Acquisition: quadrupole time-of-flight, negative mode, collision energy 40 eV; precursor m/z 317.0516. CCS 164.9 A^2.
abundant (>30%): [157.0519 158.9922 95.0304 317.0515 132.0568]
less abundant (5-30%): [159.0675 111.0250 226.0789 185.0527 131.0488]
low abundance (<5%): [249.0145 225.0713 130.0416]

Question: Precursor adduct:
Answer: [M-H]-
Question: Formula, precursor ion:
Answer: C14H10FN4O2S-
Question: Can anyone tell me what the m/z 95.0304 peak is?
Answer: C6H4F-
Question: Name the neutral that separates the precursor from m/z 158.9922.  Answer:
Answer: C8H6N4
Question: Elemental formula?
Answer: C14H11FN4O2S
Question: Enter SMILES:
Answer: c1cc(S(=O)(=O)Nc2cnccc2-n2cccn2)ccc1F
